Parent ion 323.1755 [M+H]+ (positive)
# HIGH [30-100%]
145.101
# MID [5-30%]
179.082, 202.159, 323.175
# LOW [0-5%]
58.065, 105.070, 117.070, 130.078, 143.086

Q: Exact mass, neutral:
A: 322.1681
Q: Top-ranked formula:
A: C20H22N2O2
Q: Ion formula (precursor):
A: C20H23N2O2+
Q: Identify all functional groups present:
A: amide; benzene ring; pyridine
Q: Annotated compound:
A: N-cyclopropyl-3-hydroxy-N-[3-(2-methylphenyl)cyclobutyl]pyridine-2-carboxamide
Q: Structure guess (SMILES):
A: Cc1ccccc1C1CC(N(C(=O)c2ncccc2O)C2CC2)C1
Q: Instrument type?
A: Orbitrap ID-X
Q: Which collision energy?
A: NCE 20
